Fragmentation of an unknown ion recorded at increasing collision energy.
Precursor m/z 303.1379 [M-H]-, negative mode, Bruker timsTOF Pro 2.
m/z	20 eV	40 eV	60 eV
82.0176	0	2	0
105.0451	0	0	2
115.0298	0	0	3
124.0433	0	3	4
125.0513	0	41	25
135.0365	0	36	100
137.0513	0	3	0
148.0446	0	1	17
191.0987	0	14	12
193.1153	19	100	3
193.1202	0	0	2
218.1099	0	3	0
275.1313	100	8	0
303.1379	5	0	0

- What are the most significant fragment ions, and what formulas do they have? 193.1153 C11H14FN2-, 191.0987 C11H12FN2-, 148.0446 C8H5FN2-, 135.0365 C7H4FN2-, 125.0513 C6H6FN2-
- Formula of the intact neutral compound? C14H17FN6O
- What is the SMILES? C1CCCCN1c1ccc(F)cc1NC(=O)Cn1cnnn1
